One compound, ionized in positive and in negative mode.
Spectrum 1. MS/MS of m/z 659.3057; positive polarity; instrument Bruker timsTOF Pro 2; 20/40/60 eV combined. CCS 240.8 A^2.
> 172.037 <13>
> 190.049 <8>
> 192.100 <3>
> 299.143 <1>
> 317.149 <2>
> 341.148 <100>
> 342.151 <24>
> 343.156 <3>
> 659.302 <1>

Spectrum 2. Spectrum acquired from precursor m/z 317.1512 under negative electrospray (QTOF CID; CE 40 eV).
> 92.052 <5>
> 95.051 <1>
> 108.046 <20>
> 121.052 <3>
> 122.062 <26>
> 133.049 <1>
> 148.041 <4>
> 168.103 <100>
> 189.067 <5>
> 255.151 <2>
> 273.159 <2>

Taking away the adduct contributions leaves 318.1582 from 659.3057 as [2M+Na]+, 318.1585 from 317.1512 as [M-H]-.
Formula: C17H22N2O4
Fragments: from the [2M+Na]+ precursor, 341.148 C17H22N2NaO4+; 192.100 C9H15NNaO2+; 190.049 C8H9NNaO3+; 172.037 C8H7NNaO2+
Smiles: Cc1ccn(CC(=O)N2C(C(=O)O)CC3CCCCC32)c(=O)c1
